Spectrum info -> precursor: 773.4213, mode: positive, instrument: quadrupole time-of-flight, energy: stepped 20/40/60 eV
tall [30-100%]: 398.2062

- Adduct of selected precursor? [2M+Na]+
- Mass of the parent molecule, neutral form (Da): 375.2158
- Formula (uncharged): C20H29N3O4
